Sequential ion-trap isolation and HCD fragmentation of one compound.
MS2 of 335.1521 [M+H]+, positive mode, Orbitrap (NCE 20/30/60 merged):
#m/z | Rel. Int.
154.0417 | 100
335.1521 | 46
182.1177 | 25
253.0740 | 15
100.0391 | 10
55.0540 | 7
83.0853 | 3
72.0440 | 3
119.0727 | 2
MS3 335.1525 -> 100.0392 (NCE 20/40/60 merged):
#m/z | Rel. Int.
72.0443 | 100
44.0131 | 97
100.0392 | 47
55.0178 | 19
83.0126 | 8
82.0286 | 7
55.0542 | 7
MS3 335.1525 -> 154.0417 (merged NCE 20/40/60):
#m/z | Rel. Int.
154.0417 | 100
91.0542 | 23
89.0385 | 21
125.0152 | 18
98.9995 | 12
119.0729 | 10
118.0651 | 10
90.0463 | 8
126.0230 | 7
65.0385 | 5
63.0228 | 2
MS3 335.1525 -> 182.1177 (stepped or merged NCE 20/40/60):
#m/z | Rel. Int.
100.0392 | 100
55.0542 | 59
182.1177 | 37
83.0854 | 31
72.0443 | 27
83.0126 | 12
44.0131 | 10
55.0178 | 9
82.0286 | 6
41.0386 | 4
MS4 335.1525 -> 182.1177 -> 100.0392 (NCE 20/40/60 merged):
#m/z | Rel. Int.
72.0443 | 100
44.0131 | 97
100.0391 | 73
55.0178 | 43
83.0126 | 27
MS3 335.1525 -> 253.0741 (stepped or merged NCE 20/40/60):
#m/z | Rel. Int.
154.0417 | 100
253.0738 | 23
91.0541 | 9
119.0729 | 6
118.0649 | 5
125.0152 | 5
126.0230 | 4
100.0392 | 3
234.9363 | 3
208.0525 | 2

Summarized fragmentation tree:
C18H24ClN2O2+ -(C14H18ClN)-> C4H6NO2+
C18H24ClN2O2+ -(C10H15NO2)-> C8H9ClN+
C18H24ClN2O2+ -(C8H8ClN)-> C10H16NO2+ -(C6H10)-> C4H6NO2+
C18H24ClN2O2+ -(C6H10)-> C12H14ClN2O2+
- Candidate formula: C18H23ClN2O2
- Deduced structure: Cc1ccc(N2CC(C(=O)NC3CCCCC3)CC2=O)cc1Cl
